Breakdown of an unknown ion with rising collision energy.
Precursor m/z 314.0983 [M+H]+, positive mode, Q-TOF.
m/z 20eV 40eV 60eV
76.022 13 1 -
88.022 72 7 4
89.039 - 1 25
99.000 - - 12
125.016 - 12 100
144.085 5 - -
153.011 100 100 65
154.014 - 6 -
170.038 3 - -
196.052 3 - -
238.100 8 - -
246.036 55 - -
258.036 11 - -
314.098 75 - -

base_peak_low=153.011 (C8H6ClO+); base_peak_high=125.016 (C7H6Cl+)
1. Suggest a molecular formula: C15H20ClNO2S
2. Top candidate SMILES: Cc1ccc(C(=O)N2CCS(=O)C(C)(C)CC2)c(Cl)c1
3. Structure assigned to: 4-(2-chloro-4-methylbenzoyl)-7,7-dimethyl-1lambda4,4-thiazepan-1-one
